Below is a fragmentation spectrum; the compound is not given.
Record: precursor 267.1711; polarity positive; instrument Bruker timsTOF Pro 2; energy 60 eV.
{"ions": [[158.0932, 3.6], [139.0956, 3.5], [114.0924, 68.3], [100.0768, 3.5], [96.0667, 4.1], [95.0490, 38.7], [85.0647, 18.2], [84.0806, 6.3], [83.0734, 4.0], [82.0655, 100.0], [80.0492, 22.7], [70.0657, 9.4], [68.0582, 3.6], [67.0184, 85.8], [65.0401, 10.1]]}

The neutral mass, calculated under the [M+H]+ assumption, is 267.1711 - 1.0073 = 266.1638 Da.
Candidates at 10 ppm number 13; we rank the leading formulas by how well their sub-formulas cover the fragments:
C14H22N2O3 +2.9 ppm, 97%
C12H19FN6 -6.4 ppm, 96%
C8H23N6O2P +6.8 ppm, 67%
C7H19FN8O2 +8.7 ppm, 59%
We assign C14H22N2O3, which fits the MS/MS peaks best (+2.9 ppm; RDBE = 5).
Major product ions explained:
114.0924 C6H12NO+, loss of C8H11NO2
95.0490 C6H7O+, loss of C8H16N2O2
85.0647 C5H9O+, loss of C9H14N2O2
84.0806 C5H10N+, loss of C9H13NO3
82.0655 C5H8N+, loss of C9H15NO3
80.0492 C5H6N+, loss of C9H17NO3
70.0657 C4H8N+, loss of C10H15NO3; pyrrolinium (proline/pyrrolidine immonium)
67.0184 C4H3O+, loss of C10H20N2O2
65.0401 C5H5+, loss of C9H18N2O3
Product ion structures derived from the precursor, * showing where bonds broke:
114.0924 *N1CCCC1(*)COC
95.0490 *C(=O)C=C1CCC1
65.0401 *C=C1CCC1
Record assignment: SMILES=CNC(=O)C1(COC)CCCN1C(=O)C=C1CCC1; formula=C14H22N2O3
